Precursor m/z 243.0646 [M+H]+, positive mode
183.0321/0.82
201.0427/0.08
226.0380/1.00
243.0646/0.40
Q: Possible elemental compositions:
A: C6H14N2O6S (+0.3 ppm), C9H11ClN4O2 (+1.1 ppm), C9H19ClOS2 (+3.1 ppm), C15H11FS (+3.2 ppm), C8H19O2PS2 (+3.8 ppm); 12 CHNOPSFCl formulas within 5 ppm
Q: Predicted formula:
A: C9H11ClN4O2
Q: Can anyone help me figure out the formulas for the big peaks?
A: 226.0380 C9H9ClN3O2+; 201.0427 C8H10ClN2O2+; 183.0321 C8H8ClN2O+
Q: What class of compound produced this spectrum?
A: Diazines / Pyrimidines and pyrimidine derivatives
Q: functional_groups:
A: pyrimidine, aryl chloride
Q: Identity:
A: Tipiracil
Q: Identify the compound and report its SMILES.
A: N=C1CCCN1Cc1nc(O)nc(O)c1Cl
Q: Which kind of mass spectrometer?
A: Orbitrap ID-X
Q: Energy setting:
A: NCE 20
